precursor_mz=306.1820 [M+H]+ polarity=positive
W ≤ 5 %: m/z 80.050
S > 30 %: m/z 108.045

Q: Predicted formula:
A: C16H23N3O3
Q: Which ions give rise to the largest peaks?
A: 108.045 C6H6NO+
Q: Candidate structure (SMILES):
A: Cn1ccc(C(=O)N2CCC(C3CCC(C(N)=O)O3)CC2)c1
Q: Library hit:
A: (2R,5S)-5-[1-(1-methyl-1H-pyrrole-3-carbonyl)piperidin-4-yl]oxolane-2-carboxamide
Q: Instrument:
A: Bruker timsTOF Pro 2
Q: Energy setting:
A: 40 eV
Q: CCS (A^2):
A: 168.1
